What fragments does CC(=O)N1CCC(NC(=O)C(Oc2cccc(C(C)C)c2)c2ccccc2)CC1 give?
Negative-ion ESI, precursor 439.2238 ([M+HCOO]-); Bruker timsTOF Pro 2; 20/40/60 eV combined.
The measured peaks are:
m/z = 105.034 | ab = 6 | ann = C7H5O-
m/z = 119.087 | ab = 7 | ann = C9H11-
m/z = 134.098 | ab = 2 | ann = C9H12N-
m/z = 135.082 | ab = 7 | ann = C9H11O-
m/z = 147.081 | ab = 6 | ann = C10H11O-
m/z = 160.113 | ab = 5 | ann = C11H14N-
m/z = 217.171 | ab = 17 | ann = C14H21N2-
m/z = 225.128 | ab = 16 | ann = C16H17O-
m/z = 259.181 | ab = 41 | ann = C16H23N2O-
m/z = 393.218 | ab = 100 | ann = C24H29N2O3-
Collision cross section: 211.1
